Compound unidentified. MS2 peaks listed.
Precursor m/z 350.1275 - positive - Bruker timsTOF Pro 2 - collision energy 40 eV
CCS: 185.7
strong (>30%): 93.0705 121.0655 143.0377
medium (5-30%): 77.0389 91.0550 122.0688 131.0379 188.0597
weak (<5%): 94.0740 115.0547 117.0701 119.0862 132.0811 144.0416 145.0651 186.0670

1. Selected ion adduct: [M+H]+
2. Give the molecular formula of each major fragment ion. 143.0377 C6H8ClN2+; 121.0655 C8H9O+; 93.0705 C7H9+
3. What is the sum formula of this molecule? C17H20ClN3O3
4. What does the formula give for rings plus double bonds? 9
5. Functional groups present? carboxylic acid, amide, benzene ring, pyrazole, aryl chloride
6. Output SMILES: Cc1ccccc1C(CC(=O)O)NC(=O)Cn1nc(C)c(Cl)c1C
7. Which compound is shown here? 3-[2-(4-chloro-3,5-dimethyl-1H-pyrazol-1-yl)acetamido]-3-(2-methylphenyl)propanoic acid
